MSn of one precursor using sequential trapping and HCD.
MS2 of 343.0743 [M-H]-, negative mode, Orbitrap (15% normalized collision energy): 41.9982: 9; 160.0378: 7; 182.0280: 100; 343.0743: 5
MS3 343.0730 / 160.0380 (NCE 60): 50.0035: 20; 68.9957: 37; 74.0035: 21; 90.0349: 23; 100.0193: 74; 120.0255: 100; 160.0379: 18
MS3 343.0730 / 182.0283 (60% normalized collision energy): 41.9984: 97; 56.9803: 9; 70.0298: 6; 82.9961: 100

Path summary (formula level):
C15H14F3N2O2S-, minus C8H9NO2S gives C7H5F3N-
C15H14F3N2O2S-, minus C7H6F3N gives C8H8NO2S-
Formula	C15H15F3N2O2S
Smiles	C(C)(O)(CNC(=O)Nc1cccc(C(F)(F)F)c1)c1cccs1
